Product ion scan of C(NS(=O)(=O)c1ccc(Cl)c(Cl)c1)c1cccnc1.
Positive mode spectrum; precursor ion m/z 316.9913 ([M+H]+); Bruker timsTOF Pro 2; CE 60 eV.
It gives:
s (above 30% of base peak) | 107.061, 79.043, 80.050
m (5-30%) | 93.058, 92.050
